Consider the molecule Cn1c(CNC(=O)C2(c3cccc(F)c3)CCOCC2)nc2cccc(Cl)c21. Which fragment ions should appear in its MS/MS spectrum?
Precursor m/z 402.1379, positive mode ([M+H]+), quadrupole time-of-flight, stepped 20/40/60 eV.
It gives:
dominant [above 30% of base peak]: 402.1397 [C21H22ClFN3O2+]
intermediate [5-30%]: 109.0453 [C7H6F+] 123.0611 [C8H8F+] 135.0612 [C9H8F+] 146.0535 [C10H7F+] 149.0768 [C10H10F+] 161.0769 [C11H10F+] 179.0378 179.0875 [C11H12FO+]
minor [below 5%]: 121.0453 [C8H6F+] 196.0645
